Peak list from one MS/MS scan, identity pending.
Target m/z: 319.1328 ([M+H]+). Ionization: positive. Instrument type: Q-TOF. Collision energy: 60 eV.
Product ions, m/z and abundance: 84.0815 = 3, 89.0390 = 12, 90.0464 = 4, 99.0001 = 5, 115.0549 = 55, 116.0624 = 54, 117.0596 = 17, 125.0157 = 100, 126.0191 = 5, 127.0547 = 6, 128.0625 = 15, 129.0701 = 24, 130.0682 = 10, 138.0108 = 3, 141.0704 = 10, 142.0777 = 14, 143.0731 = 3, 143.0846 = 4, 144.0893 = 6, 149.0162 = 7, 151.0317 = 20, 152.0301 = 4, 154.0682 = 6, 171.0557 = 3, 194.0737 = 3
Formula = C16H19ClN4O
Smiles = CCn1nncc1C(=O)N1CCCCC1c1cccc(Cl)c1
